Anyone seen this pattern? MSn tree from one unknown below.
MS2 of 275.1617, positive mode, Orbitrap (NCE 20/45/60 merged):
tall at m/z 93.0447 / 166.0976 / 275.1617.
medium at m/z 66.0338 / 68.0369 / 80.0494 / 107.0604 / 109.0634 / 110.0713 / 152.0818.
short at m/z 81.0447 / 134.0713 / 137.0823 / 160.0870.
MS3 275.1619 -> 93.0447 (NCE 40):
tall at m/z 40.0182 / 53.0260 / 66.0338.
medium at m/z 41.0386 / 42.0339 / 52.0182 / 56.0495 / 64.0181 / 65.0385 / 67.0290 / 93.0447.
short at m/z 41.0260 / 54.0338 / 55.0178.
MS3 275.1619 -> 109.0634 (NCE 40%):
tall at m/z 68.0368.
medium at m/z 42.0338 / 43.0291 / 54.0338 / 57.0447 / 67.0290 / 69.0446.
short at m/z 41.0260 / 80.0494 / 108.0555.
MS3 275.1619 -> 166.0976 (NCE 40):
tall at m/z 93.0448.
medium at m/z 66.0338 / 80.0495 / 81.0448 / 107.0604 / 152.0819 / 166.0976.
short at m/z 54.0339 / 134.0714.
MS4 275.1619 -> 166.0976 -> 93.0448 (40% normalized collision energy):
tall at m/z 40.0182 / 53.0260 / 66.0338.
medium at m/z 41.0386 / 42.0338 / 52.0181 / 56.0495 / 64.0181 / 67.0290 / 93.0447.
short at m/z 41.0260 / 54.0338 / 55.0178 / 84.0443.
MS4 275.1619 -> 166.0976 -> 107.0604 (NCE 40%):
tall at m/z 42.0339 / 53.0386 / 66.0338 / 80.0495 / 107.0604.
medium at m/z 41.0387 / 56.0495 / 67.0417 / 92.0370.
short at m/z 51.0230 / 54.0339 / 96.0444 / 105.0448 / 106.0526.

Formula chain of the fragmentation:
C13H19N6O+ -(C8H14N4O)-> C5H5N2+
C13H19N6O+ -(C8H12N3O)-> C5H7N3+
C13H19N6O+ -(C5H7N3)-> C8H12N3O+ -(C3H7NO)-> C5H5N2+
C13H19N6O+ -(C5H7N3)-> C8H12N3O+ -(C2H5NO)-> C6H7N2+
Q: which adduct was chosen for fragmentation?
[M+H]+
Candidate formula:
C13H18N6O
Inferred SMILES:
COCc1nc(C)cc(N2CC(c3n[nH]c(C)n3)C2)n1
